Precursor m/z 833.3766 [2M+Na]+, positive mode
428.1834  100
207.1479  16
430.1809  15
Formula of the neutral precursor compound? C20H28ClN5O2
Assigned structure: CCCC(=O)NCC1CCCN(C(=O)NCc2nc3cccc(Cl)c3n2C)C1
Instrument: Bruker timsTOF Pro 2
Energy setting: 60 eV
Collision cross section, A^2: 278.5
